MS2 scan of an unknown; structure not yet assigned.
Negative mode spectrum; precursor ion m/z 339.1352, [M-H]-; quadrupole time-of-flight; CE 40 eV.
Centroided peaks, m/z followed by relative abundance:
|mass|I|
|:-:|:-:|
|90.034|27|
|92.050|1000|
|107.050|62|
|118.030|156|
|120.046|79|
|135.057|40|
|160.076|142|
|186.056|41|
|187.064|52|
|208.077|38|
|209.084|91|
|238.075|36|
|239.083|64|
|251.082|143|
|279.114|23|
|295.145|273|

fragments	295.145 C18H19N2O2-; 251.082 C15H11N2O2-; 239.083 C14H11N2O2-; 160.076 C10H10NO-; 120.046 C7H6NO-; 118.030 C7H4NO-; 107.050 C7H7O-; 92.050 C6H6N-
formula	C19H20N2O4
rdbe	11
groups	carboxylic acid, amide, methoxy, benzene ring, pyridine
smiles	n1c(C(=O)NC(c2ccc(OC)cc2)C2CC2)ccc(C(=O)O)c1C
